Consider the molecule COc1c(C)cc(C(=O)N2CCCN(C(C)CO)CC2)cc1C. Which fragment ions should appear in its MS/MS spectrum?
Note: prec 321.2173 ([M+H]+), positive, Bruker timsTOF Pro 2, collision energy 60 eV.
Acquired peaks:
ions = [(77.040, 29), (79.055, 37), (91.055, 31), (103.055, 29), (105.034, 5), (105.071, 100), (107.086, 3), (115.055, 7), (117.070, 2), (119.050, 6), (120.058, 15), (135.081, 3), (148.053, 2), (163.076, 57)]
